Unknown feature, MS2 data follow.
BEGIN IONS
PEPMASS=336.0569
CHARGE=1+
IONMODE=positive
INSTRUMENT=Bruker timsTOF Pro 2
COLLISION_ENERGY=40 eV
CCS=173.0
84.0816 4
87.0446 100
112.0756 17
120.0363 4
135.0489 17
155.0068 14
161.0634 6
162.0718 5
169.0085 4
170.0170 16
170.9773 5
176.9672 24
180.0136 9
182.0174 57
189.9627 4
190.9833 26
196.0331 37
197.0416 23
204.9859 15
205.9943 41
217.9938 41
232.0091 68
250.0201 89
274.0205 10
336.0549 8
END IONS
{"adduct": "[M+H]+", "neutral_mass": "335.0491", "precursor_ion": "C14H17Cl2FNO3+", "fragments": "250.0201 C10H11Cl2FNO+, 232.0091 C10H9Cl2FN+, 87.0446 C4H7O2+", "formula": "C14H16Cl2FNO3", "rdbe": "6", "groups": "carboxylic acid; tertiary amine; benzene ring; morpholine; aryl fluoride; aryl chloride", "smiles": "O=C(O)CCCN1CCOC(c2cc(F)c(Cl)cc2Cl)C1"}
